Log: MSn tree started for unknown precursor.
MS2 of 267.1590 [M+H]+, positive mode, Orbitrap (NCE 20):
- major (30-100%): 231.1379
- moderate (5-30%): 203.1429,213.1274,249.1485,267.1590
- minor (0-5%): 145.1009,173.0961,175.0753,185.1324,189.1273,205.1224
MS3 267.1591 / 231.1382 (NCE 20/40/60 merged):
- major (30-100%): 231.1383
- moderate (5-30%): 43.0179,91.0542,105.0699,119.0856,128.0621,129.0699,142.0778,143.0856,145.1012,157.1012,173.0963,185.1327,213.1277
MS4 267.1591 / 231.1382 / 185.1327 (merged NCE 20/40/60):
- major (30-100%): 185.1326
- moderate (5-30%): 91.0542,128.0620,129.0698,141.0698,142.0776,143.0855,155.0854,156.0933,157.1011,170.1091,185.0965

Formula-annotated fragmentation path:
C15H23O4+, minus H4O2 gives C15H19O2+, minus CH2O2 gives C14H17+
Elemental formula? C15H22O4
Which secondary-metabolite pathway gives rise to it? Terpenoids; Sesquiterpenoids; Guaiane sesquiterpenoids
Structural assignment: CC1(O)CCC2C1CC1=C(C)C(=O)OC1CC2(C)O
Name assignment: Zedoalactone c
Which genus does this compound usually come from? Curcuma
